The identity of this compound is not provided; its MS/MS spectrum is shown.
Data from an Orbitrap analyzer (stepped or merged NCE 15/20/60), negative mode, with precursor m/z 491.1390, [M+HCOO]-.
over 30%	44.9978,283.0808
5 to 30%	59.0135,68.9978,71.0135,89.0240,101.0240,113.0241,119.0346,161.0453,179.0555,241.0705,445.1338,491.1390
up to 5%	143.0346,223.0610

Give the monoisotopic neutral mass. 446.1424. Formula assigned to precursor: C20H27O14-. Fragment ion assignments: 283.0808 C13H15O7-, 59.0135 C2H3O2-, 44.9978 CHO2-. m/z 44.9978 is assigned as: CHO2-. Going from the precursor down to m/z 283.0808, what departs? C7H12O7. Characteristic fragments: 113.0241 = hexuronic-acid or hexose ring fragment, 59.0135 = acetate or sugar cross-ring ion. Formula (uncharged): C19H26O12. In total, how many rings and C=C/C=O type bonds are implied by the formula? 7. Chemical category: Lipids and lipid-like molecules > Prenol lipids > Terpene glycosides. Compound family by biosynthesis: Terpenoids > Monoterpenoids > Iridoids monoterpenoids. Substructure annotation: ester; alcohol; methoxy; glycoside. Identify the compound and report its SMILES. C1(O)C(OC2OC=C(C(=O)OC)C3C(O)C=C(COC(C)=O)C23)OC(CO)C(O)C1O. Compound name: Daphylloside.
